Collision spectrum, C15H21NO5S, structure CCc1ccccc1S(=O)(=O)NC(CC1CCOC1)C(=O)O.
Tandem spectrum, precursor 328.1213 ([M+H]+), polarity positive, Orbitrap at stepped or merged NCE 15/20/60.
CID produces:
# intermediate, 5 to 30%
79.0537 [C6H7+] 113.0831 [C6H11NO+] 114.0908 [C6H12NO+] 103.0537 [C8H7+] 128.0703 [C6H10NO2+]
# dominant, over 30%
282.1158 [C14H20NO3S+] 105.0694 [C8H9+] 68.0491 [C4H6N+]
